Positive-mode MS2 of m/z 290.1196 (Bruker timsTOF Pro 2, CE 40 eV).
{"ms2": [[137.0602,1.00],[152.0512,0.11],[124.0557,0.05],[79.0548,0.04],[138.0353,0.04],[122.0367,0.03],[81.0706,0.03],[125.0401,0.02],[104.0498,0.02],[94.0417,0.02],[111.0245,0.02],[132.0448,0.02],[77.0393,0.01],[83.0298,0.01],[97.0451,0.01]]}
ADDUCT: [M+H]+
CANDIDATE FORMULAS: C13H17F2NO4 (-0.8 ppm), C16H16FNO3 (+3.1 ppm), C12H15N7S (+4.7 ppm), C7H21FN5O2PS (-5.0 ppm), C14H13F2N5 (-5.5 ppm); 28 CHNOPSFCl formulas within 10 ppm
FORMULA: C16H16FNO3
PRECURSOR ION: C16H17FNO3+
FRAGMENTS: 152.0512 C8H7FNO+; 138.0353 C7H5FNO+; 137.0602 C8H9O2+; 124.0557 C7H7FN+; 122.0367 C7H6O2+; 79.0548 C6H7+
RDBE: 9
SMILES: CCc1cc(C)c(C(=O)N2CCOc3ccc(F)cc32)o1
